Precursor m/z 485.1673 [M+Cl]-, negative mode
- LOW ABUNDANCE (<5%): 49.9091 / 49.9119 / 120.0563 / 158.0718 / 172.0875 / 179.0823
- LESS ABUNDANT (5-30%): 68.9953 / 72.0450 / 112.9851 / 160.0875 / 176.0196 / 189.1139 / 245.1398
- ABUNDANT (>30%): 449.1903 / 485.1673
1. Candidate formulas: C21H25F3N6O2 (-2.7 ppm), C13H35ClN8O3S2 (+3.8 ppm), C20H32ClF5O3 (+4.2 ppm); 93 CHNOPSFCl formulas within 5 ppm
2. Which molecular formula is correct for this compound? C21H25F3N6O2
3. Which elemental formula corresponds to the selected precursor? C21H25ClF3N6O2-
4. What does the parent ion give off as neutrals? ClH (hydrogen chloride) to 449.1903
5. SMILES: CCC(=O)N1CCC(Nc2ncnc3c2CN(c2cnc(OC)c(C(F)(F)F)c2)CC3)C1
6. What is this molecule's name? Leniolisib
7. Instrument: Orbitrap ID-X
8. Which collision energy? stepped or merged NCE 15/20/60
